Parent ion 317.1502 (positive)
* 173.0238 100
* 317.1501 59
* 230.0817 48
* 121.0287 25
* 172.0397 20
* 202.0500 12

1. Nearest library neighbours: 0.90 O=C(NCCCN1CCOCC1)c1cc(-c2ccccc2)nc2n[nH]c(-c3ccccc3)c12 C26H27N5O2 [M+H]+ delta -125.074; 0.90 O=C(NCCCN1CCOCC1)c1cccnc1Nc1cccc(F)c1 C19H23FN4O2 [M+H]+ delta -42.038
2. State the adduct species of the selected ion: [M+H]+
3. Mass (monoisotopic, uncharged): 316.1423
4. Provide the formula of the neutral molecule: C17H20N2O4
5. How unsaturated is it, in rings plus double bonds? 9
6. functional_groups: amide, tertiary amine, benzene ring, morpholine
7. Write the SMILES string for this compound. O=C(NCCCN1CCOCC1)c1coc2ccccc2c1=O
8. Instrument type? Bruker timsTOF Pro 2
9. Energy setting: stepped 20/40/60 eV
10. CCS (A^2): 172.7
